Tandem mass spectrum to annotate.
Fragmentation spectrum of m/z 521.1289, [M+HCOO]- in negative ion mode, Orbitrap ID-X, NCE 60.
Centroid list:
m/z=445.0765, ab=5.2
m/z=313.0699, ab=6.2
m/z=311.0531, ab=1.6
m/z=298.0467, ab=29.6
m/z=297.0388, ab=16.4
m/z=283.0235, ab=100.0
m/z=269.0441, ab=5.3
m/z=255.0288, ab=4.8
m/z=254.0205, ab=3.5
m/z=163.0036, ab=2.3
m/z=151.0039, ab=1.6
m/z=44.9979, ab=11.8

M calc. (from [M+HCOO]-): 521.1289 - 44.9982 = 476.1307 Da
Neutral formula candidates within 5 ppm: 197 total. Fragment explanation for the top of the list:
C19H24Cl2F2N6O2 +0.2 ppm, 99%
C20H28Cl2FN4O2P -0.8 ppm, 99%
C23H24O11 -2.4 ppm, 97%
Parsimony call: C23H24O11 (-2.4 ppm, RDBE 12) beats C19H24Cl2F2N6O2, which covers the fragments equally but needs more heteroatom kinds.
Working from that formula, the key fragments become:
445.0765 C21H17O11-, loss of C3H8O2
313.0699 C17H13O6-, loss of C7H12O7
298.0467 C16H10O6-, loss of C8H15O7
297.0388 C16H9O6-, loss of C8H16O7
269.0441 C15H9O5-, loss of C9H16O8
44.9979 CHO2-, loss of C23H24O11
NP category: Shikimates and Phenylpropanoids; Flavonoids
Best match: Cirsimarin (C23H24O11), SMILES COc1cc2oc(-c3ccc(OC4OC(CO)C(O)C(O)C4O)cc3)cc(=O)c2c(O)c1OC
Some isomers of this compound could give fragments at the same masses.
